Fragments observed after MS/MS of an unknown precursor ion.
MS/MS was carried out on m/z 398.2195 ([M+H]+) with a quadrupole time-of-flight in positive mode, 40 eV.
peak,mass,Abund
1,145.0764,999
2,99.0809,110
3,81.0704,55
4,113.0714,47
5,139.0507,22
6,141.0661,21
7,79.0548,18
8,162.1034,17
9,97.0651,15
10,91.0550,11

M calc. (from [M+H]+): 398.2195 - 1.0073 = 397.2122 Da
Searched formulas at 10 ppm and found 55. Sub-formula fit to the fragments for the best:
C18H28FN5O4 -0.8 ppm, 100%
C19H32N3O4P -2.1 ppm, 100%
C21H27N5O3 +2.1 ppm, 100%
C20H32ClN3O3 -2.5 ppm, 100%
C16H28ClN9O +4.3 ppm, 100%
Fragment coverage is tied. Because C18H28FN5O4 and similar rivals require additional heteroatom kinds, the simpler C21H27N5O3 is chosen (+2.1 ppm; RDBE 11).
Can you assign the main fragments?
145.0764 C9H9N2+, loss of C12H19N3O3
113.0714 C5H9N2O+, loss of C16H19N3O2
99.0809 C6H11O+, loss of C15H17N5O2
81.0704 C6H9+, loss of C15H19N5O3
Proposed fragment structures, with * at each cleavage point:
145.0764 *Cc1ccc2cnn(C)c2c1
113.0714 *Oc1c(*)c(C)nn1C
99.0809 *CC1CCCCO1
Taken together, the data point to 1,3-dimethyl-N-[(1-methyl-1H-indazol-6-yl)methyl]-5-[(oxan-2-yl)methoxy]-1H-pyrazole-4-carboxamide (C21H27N5O3; Cc1nn(C)c(OCC2CCCCO2)c1C(=O)NCc1ccc2cnn(C)c2c1).
